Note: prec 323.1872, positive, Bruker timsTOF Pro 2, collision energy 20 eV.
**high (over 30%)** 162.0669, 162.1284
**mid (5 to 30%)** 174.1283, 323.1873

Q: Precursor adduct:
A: [M+H]+
Q: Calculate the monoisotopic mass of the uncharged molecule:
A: 322.1794
Q: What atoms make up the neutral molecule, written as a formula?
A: C19H22N4O
Q: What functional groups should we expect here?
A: methoxy; tertiary amine; benzene ring; pyridine; pyrrolidine; imidazole
Q: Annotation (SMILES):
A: COc1ccc2nc(CN3CCC(c4cccc(C)c4)C3)[nH]c2n1
